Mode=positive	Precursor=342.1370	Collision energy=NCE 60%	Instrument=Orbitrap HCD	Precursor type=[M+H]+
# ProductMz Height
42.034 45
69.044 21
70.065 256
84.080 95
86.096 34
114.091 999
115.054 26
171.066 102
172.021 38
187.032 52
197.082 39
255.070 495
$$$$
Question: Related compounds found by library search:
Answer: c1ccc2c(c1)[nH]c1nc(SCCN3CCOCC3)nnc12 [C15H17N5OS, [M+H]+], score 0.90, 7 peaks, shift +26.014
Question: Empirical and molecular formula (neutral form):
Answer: C17H19N5OS
Question: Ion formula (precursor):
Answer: C17H20N5OS+
Question: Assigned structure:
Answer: c1ccc(-c2cc(SCCN3CCOCC3)n3ncnc3n2)cc1
